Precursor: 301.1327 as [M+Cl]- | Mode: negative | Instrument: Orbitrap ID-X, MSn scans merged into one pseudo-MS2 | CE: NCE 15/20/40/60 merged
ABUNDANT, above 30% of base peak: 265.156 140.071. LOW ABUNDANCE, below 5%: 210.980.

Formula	C14H22N2O3
Smiles	O=C(O)C1C2CCC(C2)N1C(=O)NC1CCCCC1
